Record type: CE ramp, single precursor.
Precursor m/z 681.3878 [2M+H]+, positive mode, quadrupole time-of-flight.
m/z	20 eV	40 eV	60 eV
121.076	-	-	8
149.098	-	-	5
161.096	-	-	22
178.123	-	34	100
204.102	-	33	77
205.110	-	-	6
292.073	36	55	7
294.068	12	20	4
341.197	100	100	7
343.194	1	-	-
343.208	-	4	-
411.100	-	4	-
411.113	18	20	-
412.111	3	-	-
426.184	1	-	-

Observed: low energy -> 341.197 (C19H25N4O2+) base peak; high energy -> 178.123 (C11H16NO+) base peak.
Fragments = 341.197 C19H25N4O2+, 204.102 C12H14NO2+, 178.123 C11H16NO+, 161.096 C11H13O+
Formula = C19H24N4O2
Smiles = c12[nH]ncc1CC(NC(=O)N1CCc3cccc(OC)c3CC1)CC2
